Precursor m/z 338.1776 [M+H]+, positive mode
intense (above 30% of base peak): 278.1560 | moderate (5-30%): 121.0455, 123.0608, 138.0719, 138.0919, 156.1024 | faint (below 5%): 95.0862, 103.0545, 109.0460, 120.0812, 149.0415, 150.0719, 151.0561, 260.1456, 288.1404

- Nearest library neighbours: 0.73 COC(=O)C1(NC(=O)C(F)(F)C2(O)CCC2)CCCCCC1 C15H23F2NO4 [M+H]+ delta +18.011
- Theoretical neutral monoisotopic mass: 337.1689
- Which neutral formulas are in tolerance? C10H23N7O6 (-2.0 ppm), C16H21F2N5O (-3.2 ppm), C8H23ClF3N9 (-4.1 ppm), C18H24FNO4 (+4.1 ppm), C14H27NO8 (-9.9 ppm); 33 CHNOPSFCl formulas within 10 ppm
- Which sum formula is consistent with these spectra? C18H24FNO4
- Any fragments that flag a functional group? 109.0460 = fluorobenzyl
- Proposed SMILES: COC(C)(C(=O)N1CCC(CCC(=O)O)CC1)c1ccccc1F
- What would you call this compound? 3-{1-[2-(2-fluorophenyl)-2-methoxypropanoyl]piperidin-4-yl}propanoic acid
- Instrument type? Bruker timsTOF Pro 2
- CE: 40 eV
- CCS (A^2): 175.8
